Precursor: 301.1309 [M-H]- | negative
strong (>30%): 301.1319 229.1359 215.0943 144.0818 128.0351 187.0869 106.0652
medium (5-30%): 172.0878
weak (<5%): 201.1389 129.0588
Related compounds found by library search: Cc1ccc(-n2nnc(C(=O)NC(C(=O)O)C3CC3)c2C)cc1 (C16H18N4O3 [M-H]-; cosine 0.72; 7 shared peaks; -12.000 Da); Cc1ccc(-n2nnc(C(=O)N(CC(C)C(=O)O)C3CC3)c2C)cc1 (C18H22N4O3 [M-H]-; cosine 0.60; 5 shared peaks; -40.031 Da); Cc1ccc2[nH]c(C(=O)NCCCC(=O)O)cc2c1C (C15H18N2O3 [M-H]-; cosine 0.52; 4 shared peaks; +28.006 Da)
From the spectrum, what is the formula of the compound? C15H18N4O3
Elemental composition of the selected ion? C15H17N4O3-
Label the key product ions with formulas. 215.0943 C11H11N4O-; 172.0878 C10H10N3-; 128.0351 C5H6NO3-
Suggested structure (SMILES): Cc1cccc(-n2nnc(C(=O)NCC(C)C(=O)O)c2C)c1
Instrument: Bruker timsTOF Pro 2
Energy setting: 20 eV
CCS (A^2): 182.9
